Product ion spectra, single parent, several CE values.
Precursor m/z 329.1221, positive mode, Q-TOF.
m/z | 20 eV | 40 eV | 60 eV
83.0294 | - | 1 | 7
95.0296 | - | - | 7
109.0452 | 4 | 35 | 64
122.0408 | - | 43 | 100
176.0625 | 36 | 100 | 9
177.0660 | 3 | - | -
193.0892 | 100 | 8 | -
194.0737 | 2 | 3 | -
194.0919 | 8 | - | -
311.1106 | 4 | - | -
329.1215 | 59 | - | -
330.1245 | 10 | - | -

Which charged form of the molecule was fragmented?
[M+H]+
What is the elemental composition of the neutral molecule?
C17H14F2N4O
Proposed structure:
O=C(Cc1ccc(F)cc1)NCc1nc(-c2ccc(F)cc2)n[nH]1
